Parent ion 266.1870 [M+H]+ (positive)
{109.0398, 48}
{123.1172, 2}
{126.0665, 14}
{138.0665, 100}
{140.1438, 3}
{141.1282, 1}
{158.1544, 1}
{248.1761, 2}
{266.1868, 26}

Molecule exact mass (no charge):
265.1790
Which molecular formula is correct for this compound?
C14H23N3O2
Give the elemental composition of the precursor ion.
C14H24N3O2+
Which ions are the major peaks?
138.0665 C6H8N3O+, 126.0665 C5H8N3O+, 109.0398 C5H5N2O+
In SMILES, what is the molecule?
O=C(NCC1CCOC1C(C)(C)C)c1c[nH]c(C)n1
Which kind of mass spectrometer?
Bruker timsTOF Pro 2
Which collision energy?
20 eV
Collision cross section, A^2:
168.6
